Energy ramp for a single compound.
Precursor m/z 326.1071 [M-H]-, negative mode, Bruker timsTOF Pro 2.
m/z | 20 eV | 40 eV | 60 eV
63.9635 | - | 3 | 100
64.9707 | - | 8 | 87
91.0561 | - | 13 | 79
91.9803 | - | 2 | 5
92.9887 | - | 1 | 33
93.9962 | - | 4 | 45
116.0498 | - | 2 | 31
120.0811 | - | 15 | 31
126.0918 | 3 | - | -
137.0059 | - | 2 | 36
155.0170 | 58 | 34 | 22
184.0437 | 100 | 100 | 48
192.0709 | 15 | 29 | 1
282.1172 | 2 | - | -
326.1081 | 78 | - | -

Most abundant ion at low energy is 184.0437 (C8H10NO2S-); at high energy it is 63.9635 (O2S-).
FRAGMENTS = 192.0709 C7H14NO3S-, 184.0437 C8H10NO2S-, 155.0170 C7H7O2S-, 93.9962 CH4NO2S-, 92.9887 CH3NO2S-, 91.0561 C7H7-, 64.9707 HO2S-, 63.9635 O2S-
FORMULA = C15H21NO5S
SMILES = S(=O)(=O)(c1cccc(C(=O)O)c1C)N(C)C1CCC(O)CC1
